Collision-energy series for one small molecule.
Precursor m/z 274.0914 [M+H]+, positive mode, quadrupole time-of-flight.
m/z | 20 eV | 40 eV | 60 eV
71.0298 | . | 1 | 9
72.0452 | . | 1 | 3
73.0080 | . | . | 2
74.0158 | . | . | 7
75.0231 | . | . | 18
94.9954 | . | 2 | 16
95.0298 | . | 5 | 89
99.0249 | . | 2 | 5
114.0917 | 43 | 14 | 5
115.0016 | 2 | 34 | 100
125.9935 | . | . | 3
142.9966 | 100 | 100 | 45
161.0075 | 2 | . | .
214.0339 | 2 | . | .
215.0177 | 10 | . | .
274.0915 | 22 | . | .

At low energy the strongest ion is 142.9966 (C6H4FOS+), but at high energy 115.0016 (C5H4FS+) outgrows it.
fragments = 215.0177 C9H8FO3S+, 142.9966 C6H4FOS+, 115.0016 C5H4FS+, 114.0917 C6H12NO+, 95.0298 C6H4F+, 94.9954 C5H3S+, 75.0231 C6H3+
formula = C12H16FNO3S
smiles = CCCNC(=O)CCS(=O)(=O)c1ccc(F)cc1
